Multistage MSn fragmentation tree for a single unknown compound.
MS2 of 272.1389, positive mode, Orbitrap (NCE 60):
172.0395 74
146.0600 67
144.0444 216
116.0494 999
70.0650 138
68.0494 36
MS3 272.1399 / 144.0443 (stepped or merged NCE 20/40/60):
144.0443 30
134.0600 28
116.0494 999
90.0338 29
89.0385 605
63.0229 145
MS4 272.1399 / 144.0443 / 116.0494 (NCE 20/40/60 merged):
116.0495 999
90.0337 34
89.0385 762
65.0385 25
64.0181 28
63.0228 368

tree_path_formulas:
C15H18N3O2+, minus C6H12N2O gives C9H6NO+, minus CO gives C8H6N+
ADDUCT: [M+H]+
FORMULA: C15H17N3O2
SMILES: CN(C(=O)c1cc(=O)[nH]c2ccccc12)C1CCNC1
